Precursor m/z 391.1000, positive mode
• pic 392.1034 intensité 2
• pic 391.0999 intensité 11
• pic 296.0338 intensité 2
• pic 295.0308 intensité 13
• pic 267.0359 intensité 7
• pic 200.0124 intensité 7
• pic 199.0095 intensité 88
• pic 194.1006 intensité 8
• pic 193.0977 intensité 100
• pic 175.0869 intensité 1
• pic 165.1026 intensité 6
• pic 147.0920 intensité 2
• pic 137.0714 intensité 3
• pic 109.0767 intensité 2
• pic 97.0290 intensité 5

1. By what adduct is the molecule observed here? [M+H]+
2. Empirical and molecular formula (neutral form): C18H19ClN4O2S
3. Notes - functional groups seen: amide, benzene ring, pyrazole, thiazole, aryl chloride
4. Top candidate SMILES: CCn1cc(C2OCCC2C(=O)N(C)c2nc3cccc(Cl)c3s2)cn1
5. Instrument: Bruker timsTOF Pro 2
6. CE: 20 eV
7. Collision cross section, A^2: 193.1
